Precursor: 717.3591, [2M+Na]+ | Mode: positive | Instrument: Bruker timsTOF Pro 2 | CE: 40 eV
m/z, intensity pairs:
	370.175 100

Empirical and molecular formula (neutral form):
C18H25N3O4
